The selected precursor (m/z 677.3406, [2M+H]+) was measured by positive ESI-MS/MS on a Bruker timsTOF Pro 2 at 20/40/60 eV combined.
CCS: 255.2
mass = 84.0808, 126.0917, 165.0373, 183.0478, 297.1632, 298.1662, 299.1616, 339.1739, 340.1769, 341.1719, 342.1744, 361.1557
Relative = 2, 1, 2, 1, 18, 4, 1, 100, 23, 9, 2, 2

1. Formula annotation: C17H26N2O3S
2. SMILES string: CC(=O)N1CCC(CN(C)S(=O)(=O)c2ccccc2C(C)C)C1
